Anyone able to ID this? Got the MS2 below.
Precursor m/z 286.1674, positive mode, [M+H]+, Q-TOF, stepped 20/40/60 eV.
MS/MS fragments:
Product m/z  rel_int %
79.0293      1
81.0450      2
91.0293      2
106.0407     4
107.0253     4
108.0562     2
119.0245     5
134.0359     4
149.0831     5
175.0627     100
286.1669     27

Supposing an [M+H]+ ion, M works out to 286.1674 - 1.0073 = 285.1601 Da.
Searched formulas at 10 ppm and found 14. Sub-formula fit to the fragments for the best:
C13H24N3O2P -1.7 ppm, 93%
C7H21ClFN9 +3.1 ppm, 88%
C15H19N5O +4.1 ppm, 100%
The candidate C15H19N5O wins on explained fragment intensity; error +4.1 ppm, RDBE 9.
Interpreting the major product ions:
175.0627 C8H7N4O+, loss of C7H13N
149.0831 C7H9N4+, loss of C8H11NO
Fragment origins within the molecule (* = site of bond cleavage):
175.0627 *C(=O)Nc1ccc2nc(C)nn2c1
149.0831 *Nc1ccc2nc(C)nn2c1
Identified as Cc1nc2ccc(NC(=O)NCC3(C4CC4)CC3)cn2n1 (molecular formula C15H19N5O).
